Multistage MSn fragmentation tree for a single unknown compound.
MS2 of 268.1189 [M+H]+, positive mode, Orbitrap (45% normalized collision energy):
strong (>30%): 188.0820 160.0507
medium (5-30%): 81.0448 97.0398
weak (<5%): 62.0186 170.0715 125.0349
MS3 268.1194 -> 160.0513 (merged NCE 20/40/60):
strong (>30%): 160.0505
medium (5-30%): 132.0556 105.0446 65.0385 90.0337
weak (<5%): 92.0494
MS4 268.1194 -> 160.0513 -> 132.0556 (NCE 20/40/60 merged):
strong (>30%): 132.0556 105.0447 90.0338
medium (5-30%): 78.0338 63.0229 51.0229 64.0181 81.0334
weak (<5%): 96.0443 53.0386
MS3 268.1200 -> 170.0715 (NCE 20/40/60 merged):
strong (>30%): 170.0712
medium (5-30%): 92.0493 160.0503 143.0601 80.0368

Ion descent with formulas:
C14H14N5O+ -(C6H8N2)-> C8H6N3O+ -(CO)-> C7H6N3+
C14H14N5O+ -(C4H6N2O)-> C10H8N3+
State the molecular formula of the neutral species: C14H13N5O. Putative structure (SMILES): CCn1c(NC(=O)c2cnccn2)nc2ccccc21.
